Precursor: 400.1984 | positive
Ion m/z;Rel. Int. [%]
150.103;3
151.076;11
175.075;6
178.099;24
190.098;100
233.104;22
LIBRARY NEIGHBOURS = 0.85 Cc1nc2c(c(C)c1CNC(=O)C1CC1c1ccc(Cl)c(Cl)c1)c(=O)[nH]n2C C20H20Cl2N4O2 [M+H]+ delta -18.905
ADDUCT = [M+H]+
CANDIDATE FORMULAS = C20H25N5O4 (+1.2 ppm), C22H32Cl2FN (+3.9 ppm), C19H29NO8 (+4.5 ppm), C15H31FN3O6P (-5.8 ppm); 77 CHNOPSFCl formulas within 10 ppm
FORMULA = C20H25N5O4
FRAGMENTS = 233.104 C11H13N4O2+, 190.098 C10H12N3O+, 178.099 C9H12N3O+, 151.076 C9H11O2+, 150.103 C8H12N3+
SMILES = COc1ccc(CNC(=O)NCc2c(C)nc3c(c2C)c(=O)[nH]n3C)cc1OC
NAME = 1-[(3,4-dimethoxyphenyl)methyl]-3-({1,4,6-trimethyl-3-oxo-1H,2H,3H-pyrazolo[3,4-b]pyridin-5-yl}methyl)urea
INSTRUMENT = Bruker timsTOF Pro 2
COLLISION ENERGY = 40 eV
CCS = 181.6
